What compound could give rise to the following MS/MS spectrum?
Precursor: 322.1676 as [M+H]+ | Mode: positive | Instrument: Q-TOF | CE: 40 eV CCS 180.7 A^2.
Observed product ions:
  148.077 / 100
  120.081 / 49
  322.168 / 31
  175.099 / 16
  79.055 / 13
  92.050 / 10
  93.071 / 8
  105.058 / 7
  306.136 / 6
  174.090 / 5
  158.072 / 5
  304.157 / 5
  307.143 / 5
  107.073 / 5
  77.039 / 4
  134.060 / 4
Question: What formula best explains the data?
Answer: C18H19N5O
Question: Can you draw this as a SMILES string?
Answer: CC(C)c1ccc(C(=O)Nc2cccc(-c3ncn(C)n3)c2)cn1
